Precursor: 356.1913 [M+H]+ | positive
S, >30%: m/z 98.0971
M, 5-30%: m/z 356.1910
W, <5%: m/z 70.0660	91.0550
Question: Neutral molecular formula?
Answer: C19H25N5S
Question: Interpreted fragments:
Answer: 98.0971 C6H12N+
Question: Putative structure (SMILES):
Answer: N#CCCCSc1nnc(CN2CCCCC2)n1Cc1ccccc1
Question: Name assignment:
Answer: 4-({4-benzyl-5-[(piperidin-1-yl)methyl]-4H-1,2,4-triazol-3-yl}sulfanyl)butanenitrile
Question: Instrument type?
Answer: Bruker timsTOF Pro 2
Question: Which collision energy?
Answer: stepped 20/40/60 eV
Question: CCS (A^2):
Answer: 181.3
